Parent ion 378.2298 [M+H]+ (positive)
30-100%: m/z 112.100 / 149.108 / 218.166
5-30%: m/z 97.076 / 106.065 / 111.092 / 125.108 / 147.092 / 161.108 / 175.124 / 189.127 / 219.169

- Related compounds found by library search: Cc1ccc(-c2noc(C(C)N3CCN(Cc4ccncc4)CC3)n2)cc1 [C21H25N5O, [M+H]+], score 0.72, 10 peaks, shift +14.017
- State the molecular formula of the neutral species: C22H27N5O
- Assign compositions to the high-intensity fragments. 218.166 C13H20N3+; 175.124 C11H15N2+; 149.108 C9H13N2+; 147.092 C9H11N2+; 112.100 C6H12N2+; 111.092 C6H11N2+; 106.065 C7H8N+; 97.076 C5H9N2+
- Which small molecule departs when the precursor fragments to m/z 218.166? C9H8N2O
- Which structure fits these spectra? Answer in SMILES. Cc1ccc(-c2noc(C(C)N3CCN(Cc4ncccc4C)CC3)n2)cc1
- What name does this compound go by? 1-{1-[3-(4-methylphenyl)-1,2,4-oxadiazol-5-yl]ethyl}-4-[(3-methylpyridin-2-yl)methyl]piperazine
- Instrument: Bruker timsTOF Pro 2
- Which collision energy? 40 eV
- Collision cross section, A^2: 201.6
